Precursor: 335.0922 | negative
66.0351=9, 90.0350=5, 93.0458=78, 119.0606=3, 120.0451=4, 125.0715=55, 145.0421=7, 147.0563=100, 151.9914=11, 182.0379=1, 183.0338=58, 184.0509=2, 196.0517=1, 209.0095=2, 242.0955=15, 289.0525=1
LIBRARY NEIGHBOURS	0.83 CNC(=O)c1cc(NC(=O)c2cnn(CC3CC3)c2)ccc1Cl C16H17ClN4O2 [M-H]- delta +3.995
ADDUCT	[M-H]-
FORMULA	C15H17ClN4O3
FRAGMENTS	242.0955 C13H12N3O2-, 183.0338 C8H8ClN2O-, 147.0563 C8H7N2O-, 125.0715 C6H9N2O-, 93.0458 C5H5N2-
SMILES	CNC(=O)c1cc(NC(=O)c2cnn(CCOC)c2)ccc1Cl
INSTRUMENT	Bruker timsTOF Pro 2
COLLISION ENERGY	40 eV
CCS	189.7
